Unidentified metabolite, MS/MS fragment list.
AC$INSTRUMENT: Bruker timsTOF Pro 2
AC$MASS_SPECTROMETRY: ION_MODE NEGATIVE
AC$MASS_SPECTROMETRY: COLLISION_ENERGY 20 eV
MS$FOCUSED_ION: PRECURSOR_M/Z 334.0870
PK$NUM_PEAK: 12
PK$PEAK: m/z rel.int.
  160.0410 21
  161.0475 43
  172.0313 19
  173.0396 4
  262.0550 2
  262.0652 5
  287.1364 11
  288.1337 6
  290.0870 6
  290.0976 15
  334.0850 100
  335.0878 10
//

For [M-H]- the neutral molecule weighs 334.0870 + 1.0073 = 335.0943.
Accurate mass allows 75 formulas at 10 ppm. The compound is C15H17N3O4S (+0.9 ppm, 9 rings plus double bonds).
MS2 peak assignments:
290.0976 C14H16N3O2S-, loss of carbon dioxide (CO2)
262.0652 C12H12N3O2S-, loss of C3H4O2
172.0313 C6H8N2O2S-, loss of C9H8NO2
161.0475 C9H7NO2-, loss of C6H9N2O2S
160.0410 C9H6NO2-, loss of C6H10N2O2S
Bond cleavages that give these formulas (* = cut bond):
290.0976 *c1ccc2c(c1)CCN2S(=O)(=O)c1cn(CC)c(C)n1
262.0652 *c1ccc2c(c1)CCN2S(=O)(=O)c1cn(*)c(C)n1
172.0313 *S(=O)(=O)c1cn(CC)c(C)n1
161.0475 *N1CCc2cc(C(=O)O)ccc21
Correct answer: CCn1cc(S(=O)(=O)N2CCc3cc(C(=O)O)ccc32)nc1C with formula C15H17N3O4S
